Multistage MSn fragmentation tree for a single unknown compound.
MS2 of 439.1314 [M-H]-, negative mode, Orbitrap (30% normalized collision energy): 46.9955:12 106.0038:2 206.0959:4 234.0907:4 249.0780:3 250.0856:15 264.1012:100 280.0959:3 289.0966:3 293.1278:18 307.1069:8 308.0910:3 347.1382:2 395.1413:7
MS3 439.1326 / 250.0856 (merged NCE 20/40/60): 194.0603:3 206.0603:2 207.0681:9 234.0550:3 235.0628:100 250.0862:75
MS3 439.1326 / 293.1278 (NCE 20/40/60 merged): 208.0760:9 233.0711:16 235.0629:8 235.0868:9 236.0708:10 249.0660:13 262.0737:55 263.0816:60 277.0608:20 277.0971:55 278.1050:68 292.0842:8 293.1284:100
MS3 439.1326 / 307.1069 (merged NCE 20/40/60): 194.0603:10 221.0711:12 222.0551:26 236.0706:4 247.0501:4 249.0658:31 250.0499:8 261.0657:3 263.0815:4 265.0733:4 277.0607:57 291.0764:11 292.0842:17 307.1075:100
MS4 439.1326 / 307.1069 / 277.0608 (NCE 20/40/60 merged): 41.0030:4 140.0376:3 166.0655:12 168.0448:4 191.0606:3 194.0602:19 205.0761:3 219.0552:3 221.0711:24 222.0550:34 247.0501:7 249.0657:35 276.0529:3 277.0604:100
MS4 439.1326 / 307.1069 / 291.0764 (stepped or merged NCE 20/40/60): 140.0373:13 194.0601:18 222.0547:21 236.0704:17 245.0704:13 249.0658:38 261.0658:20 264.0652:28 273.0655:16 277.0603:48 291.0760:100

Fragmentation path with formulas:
C23H23N2O5S-, minus C7H11NO3S gives C16H12NO2-
C23H23N2O5S-, minus C5H6O3S gives C18H17N2O2-
C23H23N2O5S-, minus C5H8O2S gives C18H15N2O3-, minus C2H6 gives C16H9N2O3-
C23H23N2O5S-, minus C5H8O2S gives C18H15N2O3-, minus CH4 gives C17H11N2O3-
Formula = C23H24N2O5S
Class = Phenylquinolines
Smiles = COc1ccc(-c2cc(C(=O)NC(CCSC)C(=O)O)c3ccccc3n2)cc1OC
